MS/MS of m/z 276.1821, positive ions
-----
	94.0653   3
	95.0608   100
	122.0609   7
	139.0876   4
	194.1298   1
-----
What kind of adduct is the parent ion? [M+H]+
Neutral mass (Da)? 275.1746
From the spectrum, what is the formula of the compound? C14H21N5O
Output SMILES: Cc1nnc(C2CCCN(Cc3ccnn3C)C2C)o1
Identified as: (2S,3S)-2-methyl-3-(5-methyl-1,3,4-oxadiazol-2-yl)-1-[(1-methyl-1H-pyrazol-5-yl)methyl]piperidine
Instrument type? Bruker timsTOF Pro 2
Collision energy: 40 eV
Collision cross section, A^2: 164.1
